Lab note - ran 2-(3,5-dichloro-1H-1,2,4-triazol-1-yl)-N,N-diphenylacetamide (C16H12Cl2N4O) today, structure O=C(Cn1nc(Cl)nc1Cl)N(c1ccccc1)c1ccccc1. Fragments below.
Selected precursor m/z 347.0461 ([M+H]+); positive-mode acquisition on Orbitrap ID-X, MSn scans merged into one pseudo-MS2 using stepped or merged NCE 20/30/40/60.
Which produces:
[104.049, 8%] (C7H6N+);
[167.073, 34%] (C12H9N+);
[168.081, 7%] (C12H10N+);
[169.089, 10%] (C12H11N+);
[180.081, 24%] (C13H10N+);
[182.096, 62%] (C13H12N+);
[210.091, 100%] (C14H12NO+);
[347.046, 32%] (C16H13Cl2N4O+)
